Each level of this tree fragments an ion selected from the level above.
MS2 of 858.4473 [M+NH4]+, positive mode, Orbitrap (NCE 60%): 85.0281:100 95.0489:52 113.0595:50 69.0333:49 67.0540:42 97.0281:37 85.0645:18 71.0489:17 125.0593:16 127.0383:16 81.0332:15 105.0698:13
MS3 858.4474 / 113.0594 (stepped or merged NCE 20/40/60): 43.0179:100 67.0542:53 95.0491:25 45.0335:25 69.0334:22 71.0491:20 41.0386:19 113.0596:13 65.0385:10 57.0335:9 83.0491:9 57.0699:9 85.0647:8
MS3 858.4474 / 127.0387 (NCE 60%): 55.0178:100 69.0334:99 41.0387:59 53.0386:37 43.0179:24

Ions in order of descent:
C42H68NO17+, minus C36H59NO15 gives C6H9O2+
C42H68NO17+, minus C36H61NO14 gives C6H7O3+
Neutral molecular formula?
C42H64O17
Biosynthetic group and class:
Terpenoids / Steroids
Please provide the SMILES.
C1CC2CC(OC3CC(OC)C(OC4OC(COC5OC(CO)C(O)C(O)C5O)C(O)C(O)C4O)C(C)O3)CCC2(C)C2CCC3(C)C(=O)C12CCC3C1=CC(=O)OC1
Documented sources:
Nerium oleander
